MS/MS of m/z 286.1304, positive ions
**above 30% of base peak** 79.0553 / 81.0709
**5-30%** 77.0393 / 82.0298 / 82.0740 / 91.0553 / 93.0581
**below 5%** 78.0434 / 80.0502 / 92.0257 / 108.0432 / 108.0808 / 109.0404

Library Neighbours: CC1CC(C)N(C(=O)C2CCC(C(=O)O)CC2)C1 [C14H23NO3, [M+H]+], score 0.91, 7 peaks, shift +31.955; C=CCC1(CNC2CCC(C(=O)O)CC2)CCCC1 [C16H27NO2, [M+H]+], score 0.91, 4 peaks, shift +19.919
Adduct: [M+H]+
Formula: C14H15N5O2
Groups: methoxy, nitrile
Smiles: COc1cnc(-c2noc(C3(C#N)CCCCC3)n2)cn1
Instrument: Bruker timsTOF Pro 2
Collision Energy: 60 eV
Ccs: 172.6
